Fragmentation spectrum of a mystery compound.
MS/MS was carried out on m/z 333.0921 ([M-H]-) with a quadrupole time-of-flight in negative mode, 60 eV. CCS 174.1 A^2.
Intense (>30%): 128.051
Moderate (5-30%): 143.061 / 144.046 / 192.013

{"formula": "C16H18N2O4S", "groups": "carboxylic acid; sulfonamide; benzene ring; pyridine; pyrrolidine", "smiles": "CCC1(C(=O)O)CCN(S(=O)(=O)c2cccc3ncccc23)C1"}
